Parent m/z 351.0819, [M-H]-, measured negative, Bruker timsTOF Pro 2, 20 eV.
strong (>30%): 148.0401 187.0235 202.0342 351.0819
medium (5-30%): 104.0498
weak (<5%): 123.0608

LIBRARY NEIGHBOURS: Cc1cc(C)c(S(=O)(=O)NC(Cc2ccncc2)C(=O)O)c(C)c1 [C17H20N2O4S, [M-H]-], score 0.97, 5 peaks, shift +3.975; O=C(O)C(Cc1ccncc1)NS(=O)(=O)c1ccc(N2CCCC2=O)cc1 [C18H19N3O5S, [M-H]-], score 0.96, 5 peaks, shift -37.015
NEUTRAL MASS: 352.0893
FORMULA: C16H17FN2O4S
FRAGMENTS: 202.0342 C8H9FNO2S-, 187.0235 C8H8FO2S-, 148.0401 C8H6NO2-, 104.0498 C7H6N-
SMILES: Cc1cc(S(=O)(=O)NC(Cc2ccncc2)C(=O)O)cc(C)c1F
